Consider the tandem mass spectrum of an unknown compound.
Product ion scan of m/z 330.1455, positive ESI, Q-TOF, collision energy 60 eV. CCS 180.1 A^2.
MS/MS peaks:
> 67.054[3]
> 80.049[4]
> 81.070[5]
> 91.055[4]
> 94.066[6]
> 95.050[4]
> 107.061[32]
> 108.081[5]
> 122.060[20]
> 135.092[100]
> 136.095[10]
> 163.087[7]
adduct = [M+H]+
formula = C17H19N3O4
smiles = O=C(O)C1c2ccoc2CCN1C(=O)Cc1n[nH]c2c1CCCC2
name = 5-[2-(4,5,6,7-tetrahydro-1H-indazol-3-yl)acetyl]-4H,5H,6H,7H-furo[3,2-c]pyridine-4-carboxylic acid
